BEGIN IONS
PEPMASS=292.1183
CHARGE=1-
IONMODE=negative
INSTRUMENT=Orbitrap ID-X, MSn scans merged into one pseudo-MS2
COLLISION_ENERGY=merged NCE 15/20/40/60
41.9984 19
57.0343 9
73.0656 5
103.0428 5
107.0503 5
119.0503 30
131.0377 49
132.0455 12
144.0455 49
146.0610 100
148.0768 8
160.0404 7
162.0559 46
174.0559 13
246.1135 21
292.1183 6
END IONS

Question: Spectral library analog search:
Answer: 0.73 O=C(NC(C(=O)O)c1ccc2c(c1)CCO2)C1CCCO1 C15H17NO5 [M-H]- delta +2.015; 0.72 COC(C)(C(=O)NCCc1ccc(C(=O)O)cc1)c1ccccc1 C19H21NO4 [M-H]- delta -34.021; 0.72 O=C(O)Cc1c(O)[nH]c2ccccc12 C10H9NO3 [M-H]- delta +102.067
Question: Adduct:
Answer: [M-H]-
Question: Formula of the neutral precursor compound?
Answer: C15H19NO5
Question: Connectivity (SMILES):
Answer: CC(C)(C)OC(=O)N1CCc2cc(O)ccc2C1C(=O)O
